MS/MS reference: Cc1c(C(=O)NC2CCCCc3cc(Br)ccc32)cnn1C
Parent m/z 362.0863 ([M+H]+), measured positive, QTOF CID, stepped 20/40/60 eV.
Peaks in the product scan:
97.0766=9 C5H9N2+, 123.0560=46 C6H7N2O+, 127.0549=3, 128.0629=10 C10H8+, 129.0707=99 C10H9+, 140.0824=65 C6H10N3O+, 143.0860=9 C11H11+, 144.0939=81 C11H12+, 223.0121=100 C11H12Br+, 362.0868=15 C17H21BrN3O+
Collision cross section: 179.8
